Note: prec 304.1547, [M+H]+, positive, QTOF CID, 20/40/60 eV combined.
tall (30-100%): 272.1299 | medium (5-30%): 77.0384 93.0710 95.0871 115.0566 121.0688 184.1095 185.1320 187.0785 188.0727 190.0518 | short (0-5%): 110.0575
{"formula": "C17H21NO4", "smiles": "c1c(NC(=O)C23CCC(CC2)C3)cc(COC)cc1C(=O)O"}
